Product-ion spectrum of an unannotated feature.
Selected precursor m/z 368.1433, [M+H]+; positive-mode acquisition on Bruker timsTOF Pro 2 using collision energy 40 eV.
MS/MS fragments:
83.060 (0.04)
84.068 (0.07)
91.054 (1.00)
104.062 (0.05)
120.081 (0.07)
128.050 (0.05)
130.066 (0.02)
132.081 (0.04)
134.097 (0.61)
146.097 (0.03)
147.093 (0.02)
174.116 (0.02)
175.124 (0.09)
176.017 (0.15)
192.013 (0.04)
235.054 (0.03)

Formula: C20H21N3O2S. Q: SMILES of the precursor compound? O=S(=O)(c1cccc2cccnc12)N1CCN(Cc2ccccc2)CC1.
